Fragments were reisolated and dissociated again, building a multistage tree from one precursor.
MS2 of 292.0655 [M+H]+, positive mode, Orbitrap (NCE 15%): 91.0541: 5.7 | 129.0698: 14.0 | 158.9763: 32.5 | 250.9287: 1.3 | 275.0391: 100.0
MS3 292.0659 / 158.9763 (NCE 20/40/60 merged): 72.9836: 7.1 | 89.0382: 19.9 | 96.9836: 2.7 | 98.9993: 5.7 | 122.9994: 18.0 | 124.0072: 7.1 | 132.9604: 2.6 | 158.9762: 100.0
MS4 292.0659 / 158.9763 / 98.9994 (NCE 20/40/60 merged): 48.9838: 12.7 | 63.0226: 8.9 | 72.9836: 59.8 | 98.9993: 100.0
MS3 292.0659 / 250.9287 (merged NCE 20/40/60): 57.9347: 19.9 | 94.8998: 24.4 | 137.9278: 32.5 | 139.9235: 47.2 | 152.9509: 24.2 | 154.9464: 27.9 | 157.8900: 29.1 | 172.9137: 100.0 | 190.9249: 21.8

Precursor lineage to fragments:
C16H16Cl2N+, minus C9H11N gives C7H5Cl2+, minus C2HCl gives C5H4Cl+
1. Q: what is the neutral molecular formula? C16H15Cl2N
2. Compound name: Dasotraline
3. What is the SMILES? NC1CCC(c2ccc(Cl)c(Cl)c2)c2ccccc21
